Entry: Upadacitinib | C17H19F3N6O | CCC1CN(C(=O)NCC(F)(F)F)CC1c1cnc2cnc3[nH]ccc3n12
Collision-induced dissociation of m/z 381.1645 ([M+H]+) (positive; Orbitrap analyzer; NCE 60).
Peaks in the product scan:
|| M/Z || Relative intensity || Annotation ||
|| 44.049 || 45 || C2H6N+ ||
|| 98.096 || 28 || C6H12N+ ||
|| 159.066 || 96 || C8H7N4+ ||
|| 171.066 || 124 || C9H7N4+ ||
|| 172.074 || 41 || C9H8N4+ ||
|| 185.082 || 359 || C10H9N4+ ||
|| 197.082 || 36 || C11H9N4+ ||
|| 198.090 || 32 || C11H10N4+ ||
|| 200.093 || 37 || C10H10N5+ ||
|| 213.113 || 1000 || C12H13N4+ ||
|| 227.129 || 153 || C13H15N4+ ||
|| 256.155 || 412 || C14H18N5+ ||
